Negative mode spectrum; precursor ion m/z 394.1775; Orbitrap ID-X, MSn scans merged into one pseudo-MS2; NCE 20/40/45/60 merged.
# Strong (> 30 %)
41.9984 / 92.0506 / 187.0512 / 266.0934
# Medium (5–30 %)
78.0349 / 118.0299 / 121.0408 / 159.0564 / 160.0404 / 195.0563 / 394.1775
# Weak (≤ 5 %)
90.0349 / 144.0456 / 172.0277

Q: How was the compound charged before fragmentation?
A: [M-H]-
Q: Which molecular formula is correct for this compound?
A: C22H25N3O4
Q: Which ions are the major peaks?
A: 266.0934 C15H12N3O2-, 187.0512 C10H7N2O2-, 118.0299 C7H4NO-, 92.0506 C6H6N-, 41.9984 CNO-
Q: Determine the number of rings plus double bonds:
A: 12
Q: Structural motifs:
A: amide; benzene ring; pyridine
Q: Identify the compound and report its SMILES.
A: CCOC1CC(NC(=O)c2cccc(NC(=O)c3cccnc3)c2)C12CCCO2
